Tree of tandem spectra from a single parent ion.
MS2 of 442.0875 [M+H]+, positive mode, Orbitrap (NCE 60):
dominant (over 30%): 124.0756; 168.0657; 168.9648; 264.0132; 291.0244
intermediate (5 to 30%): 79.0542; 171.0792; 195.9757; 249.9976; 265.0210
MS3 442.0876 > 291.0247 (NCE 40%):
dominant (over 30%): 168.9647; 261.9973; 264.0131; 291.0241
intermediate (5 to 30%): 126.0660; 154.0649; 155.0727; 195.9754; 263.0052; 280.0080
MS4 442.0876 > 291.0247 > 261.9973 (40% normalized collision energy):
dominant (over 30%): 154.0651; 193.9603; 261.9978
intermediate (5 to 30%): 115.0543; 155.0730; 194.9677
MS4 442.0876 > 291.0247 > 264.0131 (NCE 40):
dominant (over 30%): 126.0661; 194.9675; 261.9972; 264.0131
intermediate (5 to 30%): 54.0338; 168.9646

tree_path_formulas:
C20H21BrN5O2+ -(C8H9NO2)-> C12H12BrN4+ -(CH3N)-> C11H9BrN3+
C20H21BrN5O2+ -(C8H9NO2)-> C12H12BrN4+ -(CHN)-> C11H11BrN3+
1. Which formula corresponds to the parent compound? C20H20BrN5O2
2. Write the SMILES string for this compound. O=C(c1noc2c1CCCC2)N1CCn2c(Cc3cccc(Br)c3)nnc2C1
